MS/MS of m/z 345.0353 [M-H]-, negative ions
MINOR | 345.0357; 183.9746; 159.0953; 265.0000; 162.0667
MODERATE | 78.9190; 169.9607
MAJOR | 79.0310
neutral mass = 346.0429
formula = C15H15BrN4O
rdbe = 10
smiles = c1cc(N2CCC(NC(=O)c3ccnnc3)C2)ccc1Br
instrument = Bruker timsTOF Pro 2
collision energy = 40 eV
ccs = 177.3
